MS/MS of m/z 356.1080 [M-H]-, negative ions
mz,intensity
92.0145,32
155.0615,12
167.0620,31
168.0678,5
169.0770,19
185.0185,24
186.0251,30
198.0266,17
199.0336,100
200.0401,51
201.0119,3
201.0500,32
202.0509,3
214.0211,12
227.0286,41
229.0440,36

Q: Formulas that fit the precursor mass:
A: C18H19N3O3S (+1.6 ppm), C13H14F3N7O2 (-2.3 ppm), C13H17F2N7OS (-8.6 ppm), C11H20FN3O9 (-8.6 ppm), C15H20ClF4NO2 (+9.5 ppm); 85 CHNOPSFCl formulas within 10 ppm
Q: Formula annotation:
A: C18H19N3O3S
Q: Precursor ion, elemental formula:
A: C18H18N3O3S-
Q: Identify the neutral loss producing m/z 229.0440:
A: C6H9NO2
Q: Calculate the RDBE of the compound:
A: 11
Q: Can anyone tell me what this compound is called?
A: 2-(furan-2-yl)-4,5-dimethyl-N-[(oxolan-3-yl)methyl]thieno[2,3-d]pyrimidine-6-carboxamide
Q: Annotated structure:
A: Cc1nc(-c2ccco2)nc2sc(C(=O)NCC3CCOC3)c(C)c12
Q: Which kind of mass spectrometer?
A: Bruker timsTOF Pro 2
Q: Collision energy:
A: 60 eV
Q: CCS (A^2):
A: 191.8
